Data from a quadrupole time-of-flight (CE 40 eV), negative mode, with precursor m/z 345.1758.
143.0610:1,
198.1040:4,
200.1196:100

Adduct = [M-H]-
Candidate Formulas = C13H29F2N2O4P (-0.6 ppm), C18H26N4OS (+1.0 ppm), C15H24F6N2 (-3.7 ppm), C16H31N2O2PS (-3.8 ppm), C15H27ClF4N2 (+9.2 ppm); 40 CHNOPSFCl formulas within 10 ppm
Formula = C18H26N4OS
Fragments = 200.1196 C12H14N3-; 198.1040 C12H12N3-
Smiles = CCC(CSC)NC(=O)N1CCC(c2nc3ccccc3[nH]2)CC1
